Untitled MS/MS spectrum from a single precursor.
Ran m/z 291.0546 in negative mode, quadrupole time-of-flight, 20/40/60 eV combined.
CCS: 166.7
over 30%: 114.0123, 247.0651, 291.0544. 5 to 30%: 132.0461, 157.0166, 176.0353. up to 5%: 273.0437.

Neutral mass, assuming [M-H]-: 291.0546 + 1.0073 = 292.0619 Da.
formula_candidates=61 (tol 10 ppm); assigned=C14H13ClN2O3; error=+1.4 ppm; rdbe=9
Observed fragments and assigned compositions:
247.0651 C13H12ClN2O-, loss of carbon dioxide (CO2)
176.0353 C9H6NO3-, loss of C5H6ClN
157.0166 C6H6ClN2O-, loss of C8H6O2
132.0461 C8H6NO-, loss of C6H6ClNO2
114.0123 C5H5ClN-, loss of C9H7NO3
Annotation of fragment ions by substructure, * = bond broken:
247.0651 *c1ccc(C)c(NC(=O)c2cc(Cl)cn2C)c1
176.0353 *C(=O)Nc1cc(C(=O)O)ccc1C
157.0166 *NC(=O)c1cc(Cl)cn1C
114.0123 *c1cc(Cl)cn1C
The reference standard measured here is 3-(4-chloro-1-methyl-1H-pyrrole-2-amido)-4-methylbenzoic acid, C14H13ClN2O3, Cc1ccc(C(=O)O)cc1NC(=O)c1cc(Cl)cn1C.
